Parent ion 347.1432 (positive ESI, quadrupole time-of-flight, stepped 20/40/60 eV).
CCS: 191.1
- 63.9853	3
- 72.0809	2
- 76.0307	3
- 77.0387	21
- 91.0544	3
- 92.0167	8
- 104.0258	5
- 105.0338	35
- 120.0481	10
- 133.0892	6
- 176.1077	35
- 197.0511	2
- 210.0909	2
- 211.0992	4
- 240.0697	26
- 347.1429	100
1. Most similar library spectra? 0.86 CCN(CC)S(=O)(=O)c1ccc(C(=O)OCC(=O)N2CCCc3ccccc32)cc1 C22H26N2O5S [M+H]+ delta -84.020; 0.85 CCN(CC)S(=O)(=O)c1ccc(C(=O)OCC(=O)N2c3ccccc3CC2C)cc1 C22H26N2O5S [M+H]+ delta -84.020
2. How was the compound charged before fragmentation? [M+H]+
3. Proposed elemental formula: C18H22N2O3S
4. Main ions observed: 240.0697 C11H14NO3S+, 211.0992 C14H13NO+, 120.0481 C4H10NOS+, 105.0338 C7H5O+, 104.0258 C7H4O+, 92.0167 C2H6NOS+, 91.0544 C7H7+, 77.0387 C6H5+
5. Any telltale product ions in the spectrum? 105.0338 = benzoyl; 77.0387 = phenyl
6. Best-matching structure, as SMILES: CCN(CC)S(=O)(=O)c1ccc(C(=O)Nc2cccc(C)c2)cc1
7. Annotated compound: 4-(diethylsulfamoyl)-N-(3-methylphenyl)benzamide
